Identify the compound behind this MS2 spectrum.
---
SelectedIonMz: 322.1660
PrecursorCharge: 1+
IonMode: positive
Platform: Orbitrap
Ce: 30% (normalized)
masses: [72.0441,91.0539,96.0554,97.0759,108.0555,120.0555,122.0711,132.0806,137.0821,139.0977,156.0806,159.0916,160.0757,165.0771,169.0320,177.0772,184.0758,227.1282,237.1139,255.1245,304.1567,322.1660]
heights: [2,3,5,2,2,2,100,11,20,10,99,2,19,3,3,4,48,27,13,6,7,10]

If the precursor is [M+H]+, then M = 322.1660 - 1.0073 = 321.1587 Da.
12 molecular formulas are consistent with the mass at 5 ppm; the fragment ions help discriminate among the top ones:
C18H19N5O -0.7 ppm, 99%
C10H23N7O3S +1.3 ppm, 86%
C10H21ClFN9 -1.6 ppm, 90%
C13H19F4N5 +3.3 ppm, 43%
C15H20FN5O2 -4.3 ppm, 99%
Rather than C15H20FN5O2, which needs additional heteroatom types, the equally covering C18H19N5O is selected (-0.7 ppm, RDBE 12).
Breaking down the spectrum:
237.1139 C14H13N4+, loss of C4H7NO
227.1282 C13H15N4+, loss of C5H5NO
184.0758 C12H10NO+, loss of C6H10N4
160.0757 C10H10NO+, loss of C8H10N4
156.0806 C11H10N+, loss of C7H10N4O
137.0821 C6H9N4+, loss of C12H11NO
122.0711 C6H8N3+, loss of C12H12N2O
The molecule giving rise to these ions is O=C(NCCNc1ncccn1)C(c1ccccc1)n1cccc1 (C18H19N5O).
